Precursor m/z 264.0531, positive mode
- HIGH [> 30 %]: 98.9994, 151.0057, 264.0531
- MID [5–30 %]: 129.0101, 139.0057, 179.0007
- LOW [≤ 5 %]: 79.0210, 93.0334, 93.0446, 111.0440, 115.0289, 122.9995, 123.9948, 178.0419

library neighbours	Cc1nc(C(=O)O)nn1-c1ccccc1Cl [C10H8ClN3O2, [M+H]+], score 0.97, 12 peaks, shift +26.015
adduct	[M+H]+
neutral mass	263.0462
formula	C12H10ClN3O2
name	1-(2-chlorophenyl)-5-cyclopropyl-1H-1,2,4-triazole-3-carboxylic acid
smiles	c1(-n2nc(C(=O)O)nc2C2CC2)ccccc1Cl
instrument	Orbitrap ID-X
collision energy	stepped or merged NCE 20/45/60
